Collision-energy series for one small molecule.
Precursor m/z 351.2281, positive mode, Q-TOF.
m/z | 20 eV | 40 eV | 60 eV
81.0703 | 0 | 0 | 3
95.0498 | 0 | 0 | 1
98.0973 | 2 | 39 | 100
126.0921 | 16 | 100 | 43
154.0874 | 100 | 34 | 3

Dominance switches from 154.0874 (C8H12NO2+) to 98.0973 (C6H12N+) across the collision energy range.
{"adduct": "[M+H]+", "formula": "C19H30N2O4", "smiles": "O=C(O)C1CC(C2CCCCC2)CN1C(=O)CN1CCCCCC1=O", "name": "4-cyclohexyl-1-[2-(2-oxoazepan-1-yl)acetyl]pyrrolidine-2-carboxylic acid"}
